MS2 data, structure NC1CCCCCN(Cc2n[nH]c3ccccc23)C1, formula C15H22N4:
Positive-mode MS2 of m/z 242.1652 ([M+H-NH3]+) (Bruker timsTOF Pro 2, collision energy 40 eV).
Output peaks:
- >30%: 131.061 [C8H7N2+]
- 5-30%: 77.039 [C6H5+],104.050,112.112 [C7H14N+]
